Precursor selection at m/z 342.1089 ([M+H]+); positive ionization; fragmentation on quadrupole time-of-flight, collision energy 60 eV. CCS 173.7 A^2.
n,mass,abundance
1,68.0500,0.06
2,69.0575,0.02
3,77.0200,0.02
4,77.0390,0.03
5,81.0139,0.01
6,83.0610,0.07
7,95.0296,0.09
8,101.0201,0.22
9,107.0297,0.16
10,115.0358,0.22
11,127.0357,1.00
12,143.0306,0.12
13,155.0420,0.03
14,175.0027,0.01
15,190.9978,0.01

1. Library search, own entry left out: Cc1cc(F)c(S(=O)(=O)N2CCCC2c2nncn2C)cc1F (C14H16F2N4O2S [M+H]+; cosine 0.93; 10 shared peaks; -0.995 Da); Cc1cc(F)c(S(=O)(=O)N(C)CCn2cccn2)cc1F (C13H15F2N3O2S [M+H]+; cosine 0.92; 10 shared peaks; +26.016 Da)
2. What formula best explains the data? C15H17F2N3O2S
3. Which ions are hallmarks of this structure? 77.0390 = phenyl
4. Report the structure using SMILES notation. S(=O)(=O)(c1cc(F)c(C)cc1F)N1CCC(n2cc(C)cn2)C1
